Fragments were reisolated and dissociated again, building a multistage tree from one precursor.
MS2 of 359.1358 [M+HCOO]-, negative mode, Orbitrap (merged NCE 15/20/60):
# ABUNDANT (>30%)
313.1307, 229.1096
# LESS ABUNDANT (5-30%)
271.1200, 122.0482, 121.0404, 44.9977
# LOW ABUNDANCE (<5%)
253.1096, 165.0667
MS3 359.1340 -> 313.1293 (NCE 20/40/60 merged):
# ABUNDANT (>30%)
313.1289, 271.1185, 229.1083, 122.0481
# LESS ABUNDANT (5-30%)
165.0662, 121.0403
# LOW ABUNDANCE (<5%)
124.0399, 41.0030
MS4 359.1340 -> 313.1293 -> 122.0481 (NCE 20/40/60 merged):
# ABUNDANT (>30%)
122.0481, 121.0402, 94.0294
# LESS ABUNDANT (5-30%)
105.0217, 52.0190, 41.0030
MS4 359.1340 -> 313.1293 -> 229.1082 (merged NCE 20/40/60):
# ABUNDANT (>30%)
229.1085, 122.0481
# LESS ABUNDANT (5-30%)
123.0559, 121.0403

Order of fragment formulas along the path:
C17H19N4O5- -(CH2O2)-> C16H17N4O3- -(C10H11N2O2)-> C6H6N2O-
C17H19N4O5- -(CH2O2)-> C16H17N4O3- -(C4H4O2)-> C12H13N4O-
Formula: C16H18N4O3
Smiles: O(c1ccc(NC(C)=O)c(N)c1)c1ccc(NC(C)=O)c(N)c1
